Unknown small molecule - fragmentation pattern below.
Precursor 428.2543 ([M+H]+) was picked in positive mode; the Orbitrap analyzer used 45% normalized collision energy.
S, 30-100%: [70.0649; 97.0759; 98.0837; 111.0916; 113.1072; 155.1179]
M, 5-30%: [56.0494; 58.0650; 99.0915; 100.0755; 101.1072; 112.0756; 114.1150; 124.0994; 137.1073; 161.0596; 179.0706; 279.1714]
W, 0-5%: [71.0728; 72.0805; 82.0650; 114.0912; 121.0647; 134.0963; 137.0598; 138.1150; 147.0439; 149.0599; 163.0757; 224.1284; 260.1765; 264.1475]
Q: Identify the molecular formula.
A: C24H33N3O4
Q: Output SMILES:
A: COc1ccccc1OCC(O)CN1CCN(CC(=O)Nc2c(C)cccc2C)CC1
Q: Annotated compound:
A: ranolazine
